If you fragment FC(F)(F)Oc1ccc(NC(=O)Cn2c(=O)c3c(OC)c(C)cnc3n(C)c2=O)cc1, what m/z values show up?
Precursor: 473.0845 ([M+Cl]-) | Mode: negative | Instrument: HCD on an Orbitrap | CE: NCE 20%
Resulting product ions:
<mass>234.088 423.092 437.107</mass>
<relInt>0.147 0.746 1.000</relInt>
